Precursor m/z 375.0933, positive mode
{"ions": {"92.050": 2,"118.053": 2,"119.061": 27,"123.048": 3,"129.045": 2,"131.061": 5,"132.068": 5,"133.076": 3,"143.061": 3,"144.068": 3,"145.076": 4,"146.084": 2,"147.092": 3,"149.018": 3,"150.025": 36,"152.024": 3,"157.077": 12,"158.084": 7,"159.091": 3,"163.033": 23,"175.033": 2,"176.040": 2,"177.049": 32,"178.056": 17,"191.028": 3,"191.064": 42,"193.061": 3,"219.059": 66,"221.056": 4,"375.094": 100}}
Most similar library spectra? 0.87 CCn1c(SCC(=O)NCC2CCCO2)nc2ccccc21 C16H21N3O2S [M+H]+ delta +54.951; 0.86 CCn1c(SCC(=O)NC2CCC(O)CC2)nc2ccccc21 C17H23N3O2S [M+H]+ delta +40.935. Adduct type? [M+H]+. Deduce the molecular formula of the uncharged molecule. C17H15FN4O3S. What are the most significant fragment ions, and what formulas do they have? 178.056 C9H10N2S+; 150.025 C7H6N2S+; 145.076 C9H9N2+; 144.068 C9H8N2+; 132.068 C8H8N2+; 131.061 C8H7N2+; 119.061 C7H7N2+. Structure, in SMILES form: CCn1c(SCC(=O)Nc2cc([N+](=O)[O-])ccc2F)nc2ccccc21. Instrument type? Bruker timsTOF Pro 2. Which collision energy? 20/40/60 eV combined. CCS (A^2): 189.7.
